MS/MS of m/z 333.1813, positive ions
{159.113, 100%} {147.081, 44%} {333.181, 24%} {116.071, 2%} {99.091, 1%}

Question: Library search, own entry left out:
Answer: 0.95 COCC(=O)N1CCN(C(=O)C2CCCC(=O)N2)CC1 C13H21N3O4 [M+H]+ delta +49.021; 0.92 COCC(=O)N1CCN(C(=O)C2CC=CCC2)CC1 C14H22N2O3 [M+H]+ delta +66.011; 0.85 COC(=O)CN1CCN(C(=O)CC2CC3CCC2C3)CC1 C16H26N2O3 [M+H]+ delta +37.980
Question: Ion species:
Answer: [M+H]+
Question: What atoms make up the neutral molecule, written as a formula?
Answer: C18H24N2O4
Question: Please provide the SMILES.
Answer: C1CN(C(=O)COC)CCN1C(=O)C1CCc2ccc(OC)cc21
Question: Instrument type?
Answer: Bruker timsTOF Pro 2
Question: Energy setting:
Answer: 20 eV
Question: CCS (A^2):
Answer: 181.4
